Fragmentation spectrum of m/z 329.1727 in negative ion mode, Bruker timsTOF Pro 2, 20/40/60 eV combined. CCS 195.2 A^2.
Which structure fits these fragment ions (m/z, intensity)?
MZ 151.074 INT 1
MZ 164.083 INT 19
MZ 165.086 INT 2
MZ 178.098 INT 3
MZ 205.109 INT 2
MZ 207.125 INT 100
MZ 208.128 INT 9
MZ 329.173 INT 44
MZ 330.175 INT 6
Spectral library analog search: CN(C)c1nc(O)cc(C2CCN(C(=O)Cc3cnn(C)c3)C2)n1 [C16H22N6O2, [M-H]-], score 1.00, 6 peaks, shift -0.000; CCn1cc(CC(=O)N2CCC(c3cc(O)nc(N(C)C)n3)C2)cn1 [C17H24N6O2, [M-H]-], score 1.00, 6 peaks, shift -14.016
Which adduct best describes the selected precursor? [M-H]-
Which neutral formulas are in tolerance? C16H22N6O2 (-1.4 ppm), C21H24F2O (+1.4 ppm), C9H27N6O5P (+5.8 ppm), C10H24F2N6O4 (-8.3 ppm), C11H28FN4O4P (-9.8 ppm); 35 CHNOPSFCl formulas within 10 ppm
Anyone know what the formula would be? C16H22N6O2
Can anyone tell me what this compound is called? 1-{3-[2-(dimethylamino)-6-hydroxypyrimidin-4-yl]pyrrolidin-1-yl}-2-(4-methyl-1H-pyrazol-1-yl)ethan-1-one
Structure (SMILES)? Cc1cnn(CC(=O)N2CCC(c3cc(O)nc(N(C)C)n3)C2)c1
